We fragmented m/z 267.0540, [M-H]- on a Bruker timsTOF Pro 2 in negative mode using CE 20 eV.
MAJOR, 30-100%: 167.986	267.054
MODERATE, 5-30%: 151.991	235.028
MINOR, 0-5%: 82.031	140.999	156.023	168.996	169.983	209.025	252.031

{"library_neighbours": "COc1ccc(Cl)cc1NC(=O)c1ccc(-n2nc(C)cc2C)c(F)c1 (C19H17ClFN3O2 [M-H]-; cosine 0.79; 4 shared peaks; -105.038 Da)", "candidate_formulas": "C12H13ClN2O3 (-0.7 ppm), C7H13ClF4N2O2 (+4.1 ppm), C10H18ClO4P (-6.9 ppm), C9H12F3N2O2P (+9.1 ppm); 33 CHNOPSFCl formulas within 10 ppm", "formula": "C12H13ClN2O3", "fragments": "252.031 C11H9ClN2O3-; 235.028 C11H8ClN2O2-; 167.986 C7H3ClNO2-; 156.023 C7H7ClNO-; 151.991 C7H3ClNO-", "smiles": "COc1ccc(Cl)cc1NC(=O)C1CCC(=O)N1"}
